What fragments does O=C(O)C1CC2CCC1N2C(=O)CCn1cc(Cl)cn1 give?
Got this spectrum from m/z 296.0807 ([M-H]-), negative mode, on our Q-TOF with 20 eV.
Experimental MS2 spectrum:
  peak_mz INTENSITY Annotation
=============================
 194.0823       100 C10H12NO3-
 100.9914        35 C3H2ClN2-
 140.0714        11 C7H10NO2-
 296.0814         8 C13H15ClN3O3-
